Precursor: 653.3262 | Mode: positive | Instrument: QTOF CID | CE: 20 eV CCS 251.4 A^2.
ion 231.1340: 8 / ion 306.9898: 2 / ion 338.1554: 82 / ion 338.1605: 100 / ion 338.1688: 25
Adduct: [2M+Na]+
Neutral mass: 315.1695
Formula: C16H21N5O2
Parent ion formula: C32H42N10NaO4+
RDBE: 9
